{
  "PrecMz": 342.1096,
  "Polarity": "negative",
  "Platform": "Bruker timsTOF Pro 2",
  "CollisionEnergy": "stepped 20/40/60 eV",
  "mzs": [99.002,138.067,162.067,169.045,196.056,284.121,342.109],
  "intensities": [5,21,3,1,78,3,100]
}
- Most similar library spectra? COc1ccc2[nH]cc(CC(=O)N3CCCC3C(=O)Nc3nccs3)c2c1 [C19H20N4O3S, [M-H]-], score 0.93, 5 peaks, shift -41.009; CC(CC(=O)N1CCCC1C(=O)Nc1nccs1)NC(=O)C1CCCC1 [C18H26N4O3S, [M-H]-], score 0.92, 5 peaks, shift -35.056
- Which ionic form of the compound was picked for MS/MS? [M-H]-
- Neutral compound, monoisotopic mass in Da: 343.1166
- Possible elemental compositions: C15H19F2N3O2S (+0.8 ppm), C16H20F2NO3P (+5.8 ppm), C21H17N3S (+7.5 ppm), C19H19FNO2P (+9.1 ppm); 72 CHNOPSFCl formulas within 10 ppm
- Identify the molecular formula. C15H19F2N3O2S
- Annotated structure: O=C(Nc1nccs1)C1CCCN1C(=O)C1CCC(F)(F)CC1
